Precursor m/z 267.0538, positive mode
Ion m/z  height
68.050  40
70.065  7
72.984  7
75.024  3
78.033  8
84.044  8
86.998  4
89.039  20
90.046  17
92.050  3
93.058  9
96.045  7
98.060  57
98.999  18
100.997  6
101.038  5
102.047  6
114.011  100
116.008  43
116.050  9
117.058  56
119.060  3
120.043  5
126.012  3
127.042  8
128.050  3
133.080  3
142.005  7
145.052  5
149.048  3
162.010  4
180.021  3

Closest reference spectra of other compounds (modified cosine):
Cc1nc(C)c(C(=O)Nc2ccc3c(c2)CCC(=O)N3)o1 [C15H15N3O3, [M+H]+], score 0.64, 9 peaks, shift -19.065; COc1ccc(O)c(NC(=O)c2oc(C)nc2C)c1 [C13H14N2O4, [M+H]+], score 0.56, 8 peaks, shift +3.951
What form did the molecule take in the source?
[M+H]+
Deduce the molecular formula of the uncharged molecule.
C12H11ClN2O3
MS2 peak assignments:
114.011 C5H5ClN+; 98.999 C5H4Cl+; 98.060 C5H8NO+; 93.058 C6H7N+; 84.044 C4H6NO+; 78.033 C5H4N+; 70.065 C4H8N+; 68.050 C4H6N+
Give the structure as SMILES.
O=C(Nc1ccc(Cl)cc1O)c1oc(C)nc1C
Record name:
N-(4-chloro-2-hydroxyphenyl)-2,4-dimethyl-1,3-oxazole-5-carboxamide
MS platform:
Bruker timsTOF Pro 2
CE:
60 eV
Collision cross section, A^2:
164.2
